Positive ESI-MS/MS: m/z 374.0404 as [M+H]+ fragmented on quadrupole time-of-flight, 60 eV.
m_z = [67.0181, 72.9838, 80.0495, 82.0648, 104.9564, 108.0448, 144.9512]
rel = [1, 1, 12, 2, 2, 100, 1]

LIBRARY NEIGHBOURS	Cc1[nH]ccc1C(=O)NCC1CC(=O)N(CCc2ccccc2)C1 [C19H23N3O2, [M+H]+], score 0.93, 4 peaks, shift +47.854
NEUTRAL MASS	373.0322
CANDIDATE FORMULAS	C14H16ClN3O3S2 (+2.6 ppm), C23H7N3OS (+5.7 ppm), C16H12Cl2F3N3 (-7.8 ppm), C11H16FNO8S2 (+8.0 ppm); 169 CHNOPSFCl formulas within 10 ppm
FORMULA	C14H16ClN3O3S2
FRAGMENTS	108.0448 C6H6NO+, 80.0495 C5H6N+
GROUPS	amide, sulfonamide, piperazine, thiophene, aryl chloride
SMILES	Cn1ccc(C(=O)N2CCN(S(=O)(=O)c3ccc(Cl)s3)CC2)c1
NAME	1-[(5-chlorothiophen-2-yl)sulfonyl]-4-(1-methyl-1H-pyrrole-3-carbonyl)piperazine
